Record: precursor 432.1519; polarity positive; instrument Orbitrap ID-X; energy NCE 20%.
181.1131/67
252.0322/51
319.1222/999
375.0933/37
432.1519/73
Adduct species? [M+H]+
So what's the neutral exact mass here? 431.1450
Which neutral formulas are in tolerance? C20H25N5O2S2 (-0.8 ppm), C11H27FN9O2PS2 (-1.1 ppm), C19H21N5O7 (+1.2 ppm), C27H23ClFNO (-1.4 ppm), C15H26ClF3N5O2P (-4.3 ppm); 95 CHNOPSFCl formulas within 5 ppm
MolecularFormula: C20H25N5O2S2
Which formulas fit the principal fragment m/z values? 375.0933 C17H19N4O2S2+; 319.1222 C15H19N4O2S+
SMILES: O=C(CSc1ccc(N2CCCC(C(=O)NC3CC3)C2)nn1)NCc1cccs1
Proper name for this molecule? N-CYCLOPROPYL-1-{6-[({[(THIOPHEN-2-YL)METHYL]CARBAMOYL}METHYL)SULFANYL]PYRIDAZIN-3-YL}PIPERIDINE-3-CARBOXAMIDE
